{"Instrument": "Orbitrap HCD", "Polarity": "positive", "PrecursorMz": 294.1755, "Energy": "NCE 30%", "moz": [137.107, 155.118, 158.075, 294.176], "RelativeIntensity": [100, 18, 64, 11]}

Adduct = [M+H]+
Candidate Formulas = C15H29Cl2N (+1.8 ppm), C14H23N5S (+2.8 ppm), C13H28ClN3S (-3.5 ppm), C12H25FN3O2P (+4.7 ppm); 6 CHNOPSFCl formulas within 5 ppm
Formula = C14H23N5S
Fragments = 158.075 C6H12N3S+; 137.107 C8H13N2+
Rdbe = 6
Groups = pyrazole
Smiles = CCCc1nsc(N(C)Cc2cc(C(C)(C)C)n[nH]2)n1
